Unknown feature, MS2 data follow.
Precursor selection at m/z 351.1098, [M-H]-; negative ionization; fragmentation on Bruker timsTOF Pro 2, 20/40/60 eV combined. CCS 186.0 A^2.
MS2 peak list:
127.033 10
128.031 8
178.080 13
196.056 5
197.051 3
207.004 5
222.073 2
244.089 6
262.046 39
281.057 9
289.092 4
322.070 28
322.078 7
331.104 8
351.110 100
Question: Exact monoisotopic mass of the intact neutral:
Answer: 352.1169
Question: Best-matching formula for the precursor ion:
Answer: C16H17F2N4OS-
Question: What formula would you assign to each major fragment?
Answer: 331.104 C16H16FN4OS-, 322.070 C14H12F2N4OS-, 262.046 C12H9FN3OS-, 128.031 C6H4F2N-, 127.033 C5H7N2S-
Question: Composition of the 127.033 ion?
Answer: C5H7N2S-
Question: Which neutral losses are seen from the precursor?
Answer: FH (hydrogen fluoride) to 331.104
Question: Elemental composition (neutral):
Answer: C16H18F2N4OS
Question: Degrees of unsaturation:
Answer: 9
Question: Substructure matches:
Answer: amide; aniline nitrogen; benzene ring; piperazine; thiazole; aryl fluoride
Question: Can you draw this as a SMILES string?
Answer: CCNc1nc(C(=O)N2CCN(c3cc(F)ccc3F)CC2)cs1
